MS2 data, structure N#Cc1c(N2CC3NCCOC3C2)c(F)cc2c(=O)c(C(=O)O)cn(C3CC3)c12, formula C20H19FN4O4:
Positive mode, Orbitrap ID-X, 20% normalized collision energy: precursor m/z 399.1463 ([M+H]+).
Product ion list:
strong (>30%): 399.1461 [C20H20FN4O4+]
medium (5-30%): 100.0752 [C5H10NO+] 112.0751 [C6H10NO+] 256.0875 [C14H11FN3O+] 270.1030 277.0770 [C17H10FN2O+] 355.1561 [C19H20FN4O2+]
weak (<5%): 98.0595 [C5H8NO+] 244.0877 [C13H11FN3O+] 253.0767 [C15H10FN2O+] 294.1041 [C17H13FN3O+]
